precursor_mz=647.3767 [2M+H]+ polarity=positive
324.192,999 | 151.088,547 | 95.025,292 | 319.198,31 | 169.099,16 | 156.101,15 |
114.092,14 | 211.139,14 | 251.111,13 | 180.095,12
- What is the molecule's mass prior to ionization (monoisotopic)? 323.1845
- What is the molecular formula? C16H25N3O4
- Precursor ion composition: C32H51N6O8+
- Fragment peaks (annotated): 324.192 C16H26N3O4+, 151.088 C8H11N2O+, 95.025 C4H3N2O+
- Functional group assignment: carboxylic acid; amide; pyrazole
- Canonical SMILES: CC(C)(C)n1cc(C(=O)N(CCC(=O)O)C2CCOCC2)cn1
- Chemical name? 3-[1-(1-tert-butyl-1H-pyrazol-4-yl)-N-(oxan-4-yl)formamido]propanoic acid
- Instrument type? Bruker timsTOF Pro 2
- CE: stepped 20/40/60 eV
- Collision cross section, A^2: 251.7
